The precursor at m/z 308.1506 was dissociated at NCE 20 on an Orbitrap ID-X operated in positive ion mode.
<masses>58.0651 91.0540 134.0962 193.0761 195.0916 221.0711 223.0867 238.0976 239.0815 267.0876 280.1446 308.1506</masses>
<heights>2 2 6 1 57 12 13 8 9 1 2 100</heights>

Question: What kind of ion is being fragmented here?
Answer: [M+H]+
Question: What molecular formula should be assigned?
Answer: C17H17N5O
Question: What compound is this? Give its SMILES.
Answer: C(=O)(NC(C)C)c1nnn(-c2ccccc2)c1-c1cccnc1
Question: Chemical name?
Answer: 1-PHENYL-N-(PROPAN-2-YL)-5-(PYRIDIN-3-YL)-1H-1,2,3-TRIAZOLE-4-CARBOXAMIDE
